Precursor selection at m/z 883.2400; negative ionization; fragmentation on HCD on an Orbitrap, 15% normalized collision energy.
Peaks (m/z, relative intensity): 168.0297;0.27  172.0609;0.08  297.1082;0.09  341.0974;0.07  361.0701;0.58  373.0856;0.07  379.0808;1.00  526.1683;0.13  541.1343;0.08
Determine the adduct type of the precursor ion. [M-H]-. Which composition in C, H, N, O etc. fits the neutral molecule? C41H44N2O20. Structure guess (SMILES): COc1cccc2c1C(=O)c1c(O)c3c(c(O)c1C2=O)CC(O)(C(C)=O)CC3OC1CC(NC(=O)OCc2ccc(OC3OC(CO)C(O)C(O)C3O)c([N+](=O)[O-])c2)C(O)C(C)O1. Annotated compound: Daun02.
